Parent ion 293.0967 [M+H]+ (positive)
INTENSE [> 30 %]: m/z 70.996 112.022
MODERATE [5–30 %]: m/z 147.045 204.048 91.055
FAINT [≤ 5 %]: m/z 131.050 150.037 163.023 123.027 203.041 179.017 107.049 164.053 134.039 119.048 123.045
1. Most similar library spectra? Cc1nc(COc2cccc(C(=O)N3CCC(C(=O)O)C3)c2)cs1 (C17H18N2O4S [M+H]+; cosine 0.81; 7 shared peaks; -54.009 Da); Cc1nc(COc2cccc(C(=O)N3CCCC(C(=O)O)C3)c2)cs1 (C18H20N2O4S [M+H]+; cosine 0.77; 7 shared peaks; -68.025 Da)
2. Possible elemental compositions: C8H15F3N2O6 (+4.1 ppm), C14H16N2O3S (+4.3 ppm), C7H16F3N4O3P (-6.1 ppm); 49 CHNOPSFCl formulas within 10 ppm
3. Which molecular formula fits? C14H16N2O3S
4. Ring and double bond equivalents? 8
5. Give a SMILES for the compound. Cc1nc(COc2ccc(OC(C)C(N)=O)cc2)cs1
6. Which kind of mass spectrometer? Bruker timsTOF Pro 2
7. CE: 60 eV
